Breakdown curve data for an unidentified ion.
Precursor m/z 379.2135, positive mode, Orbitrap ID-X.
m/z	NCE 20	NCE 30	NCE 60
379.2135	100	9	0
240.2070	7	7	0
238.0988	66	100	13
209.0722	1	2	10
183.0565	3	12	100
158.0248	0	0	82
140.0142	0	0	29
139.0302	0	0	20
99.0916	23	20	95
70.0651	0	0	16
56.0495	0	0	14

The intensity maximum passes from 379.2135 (C19H28FN4O3+) at low energy to 183.0565 (C8H8FN2O2+) at high energy.
Question: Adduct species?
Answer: [M+H]+
Question: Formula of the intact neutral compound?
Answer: C19H27FN4O3
Question: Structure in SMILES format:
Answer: CC1CCC(NC(=O)CN2CCN(C(=O)c3cc(F)c[nH]c3=O)CC2)CC1
